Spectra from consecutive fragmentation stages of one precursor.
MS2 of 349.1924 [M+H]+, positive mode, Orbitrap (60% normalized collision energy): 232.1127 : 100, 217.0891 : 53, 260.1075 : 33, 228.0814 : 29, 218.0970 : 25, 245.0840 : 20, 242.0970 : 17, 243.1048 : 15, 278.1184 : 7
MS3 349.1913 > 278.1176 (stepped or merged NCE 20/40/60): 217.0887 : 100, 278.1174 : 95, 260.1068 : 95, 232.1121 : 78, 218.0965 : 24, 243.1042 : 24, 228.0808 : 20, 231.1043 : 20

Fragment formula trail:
C22H25N2O2+ -(C4H9N)-> C18H16NO2+
1. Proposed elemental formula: C22H24N2O2
2. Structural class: Styrenes
3. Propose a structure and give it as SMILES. Cc1ccc(C(=CCN2CCCC2)c2cccc(C=CC(=O)O)n2)cc1
4. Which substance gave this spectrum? Acrivastine
